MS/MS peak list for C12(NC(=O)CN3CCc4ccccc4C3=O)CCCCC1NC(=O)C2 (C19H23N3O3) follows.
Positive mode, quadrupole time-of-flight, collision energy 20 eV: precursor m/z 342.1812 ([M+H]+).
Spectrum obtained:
138.092 <6> | 160.076 <35> | 188.071 <100>
Ion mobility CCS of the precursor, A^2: 180.8
